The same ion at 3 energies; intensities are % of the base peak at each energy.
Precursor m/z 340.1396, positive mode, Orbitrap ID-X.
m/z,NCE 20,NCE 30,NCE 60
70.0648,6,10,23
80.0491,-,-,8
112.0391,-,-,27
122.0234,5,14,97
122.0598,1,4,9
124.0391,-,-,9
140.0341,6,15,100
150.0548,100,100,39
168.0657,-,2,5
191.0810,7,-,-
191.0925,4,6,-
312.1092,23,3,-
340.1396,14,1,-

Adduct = [M+H]+
Formula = C17H17N5O3
Smiles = CCOc1ncccc1C(=O)N1CCC(Oc2nccnc2C#N)C1
